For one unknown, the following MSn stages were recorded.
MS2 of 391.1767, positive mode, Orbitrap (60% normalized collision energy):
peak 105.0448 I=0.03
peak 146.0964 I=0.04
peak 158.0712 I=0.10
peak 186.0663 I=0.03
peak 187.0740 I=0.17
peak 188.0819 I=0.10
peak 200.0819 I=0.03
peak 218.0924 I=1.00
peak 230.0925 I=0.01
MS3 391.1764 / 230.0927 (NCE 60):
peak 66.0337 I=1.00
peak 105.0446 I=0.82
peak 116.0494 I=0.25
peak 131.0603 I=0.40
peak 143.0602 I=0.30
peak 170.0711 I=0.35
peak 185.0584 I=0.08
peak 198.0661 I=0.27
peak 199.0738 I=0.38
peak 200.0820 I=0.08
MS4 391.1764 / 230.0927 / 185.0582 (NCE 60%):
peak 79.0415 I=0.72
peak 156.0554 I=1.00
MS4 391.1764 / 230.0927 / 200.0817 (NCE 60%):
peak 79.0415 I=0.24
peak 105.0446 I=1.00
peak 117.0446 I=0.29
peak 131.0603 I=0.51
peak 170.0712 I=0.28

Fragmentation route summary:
C22H23N4O3+, minus C10H11NO gives C12H12N3O2+, minus C2H5O gives C10H7N3O+
C22H23N4O3+, minus C10H11NO gives C12H12N3O2+, minus CH2O gives C11H10N3O+
ADDUCT	[M+H]+
FORMULA	C22H22N4O3
SMILES	COCc1cc(=O)n(CC(=O)Nc2ccc3c(c2)CCC3)c(-c2ccncc2)n1
